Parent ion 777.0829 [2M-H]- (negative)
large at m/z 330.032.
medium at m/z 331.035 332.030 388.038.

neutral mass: 389.0448
formula: C14H16ClN3O6S
instrument: Bruker timsTOF Pro 2
collision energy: 40 eV
ccs: 246.8
